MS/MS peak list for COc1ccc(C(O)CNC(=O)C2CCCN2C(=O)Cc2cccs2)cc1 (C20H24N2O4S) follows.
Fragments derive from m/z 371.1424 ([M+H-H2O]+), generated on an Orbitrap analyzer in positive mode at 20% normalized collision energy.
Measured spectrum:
|m/z|Int.|Ion|
|---:|---:|---:|
|194.0632|100|C10H12NOS+|
|70.0650|34|C4H8N+|
|222.0582|26|C11H12NO2S+|
